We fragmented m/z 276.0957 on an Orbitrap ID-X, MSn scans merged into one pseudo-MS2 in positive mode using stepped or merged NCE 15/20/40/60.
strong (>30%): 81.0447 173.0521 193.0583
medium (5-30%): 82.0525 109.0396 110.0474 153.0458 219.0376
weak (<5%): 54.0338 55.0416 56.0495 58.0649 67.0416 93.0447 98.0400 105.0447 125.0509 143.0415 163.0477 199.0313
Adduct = [M+H]+
Candidate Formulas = C7H18ClN3O6 (0.0 ppm), C11H12F3N3O2 (+1.0 ppm), C14H14FN3S (-3.0 ppm); 13 CHNOPSFCl formulas within 5 ppm
Formula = C11H12F3N3O2
Precursor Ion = C11H13F3N3O2+
Groups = urea, pyridine, trifluoromethyl
Smiles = O=C(Nc1cccn(CC(F)(F)F)c1=O)NC1CC1
